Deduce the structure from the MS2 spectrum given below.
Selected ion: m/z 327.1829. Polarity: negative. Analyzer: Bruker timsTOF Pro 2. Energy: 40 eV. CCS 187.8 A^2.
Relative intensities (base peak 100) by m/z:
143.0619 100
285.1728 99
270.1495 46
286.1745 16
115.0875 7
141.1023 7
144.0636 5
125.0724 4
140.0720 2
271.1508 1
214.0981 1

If [M-H]- is correct, the neutral compound is 327.1829 + 1.0073 = 328.1902 Da.
Of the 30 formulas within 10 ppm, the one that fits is C18H24N4O2 (+0.8 ppm, RDBE 9).
Peak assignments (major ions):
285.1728 C16H21N4O-, loss of ketene (C2H2O)
143.0619 C9H7N2-, loss of C9H16N2O2
141.1023 C7H13N2O-, loss of C11H10N2O
125.0724 C6H9N2O-, loss of C12H14N2O
115.0875 C5H11N2O-, loss of C13H12N2O
Structural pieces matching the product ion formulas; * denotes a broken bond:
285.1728 *NC(C(=O)NC(C)c1ccc(-n2ccnc2)cc1)C(C)C
143.0619 *c1ccc(-n2ccnc2)cc1
141.1023 *NC(C(=O)NC(*)C)C(C)C
115.0875 *NC(=O)C(N*)C(C)C
It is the C18H24N4O2 compound drawn as CC(=O)NC(C(=O)NC(C)c1ccc(-n2ccnc2)cc1)C(C)C.
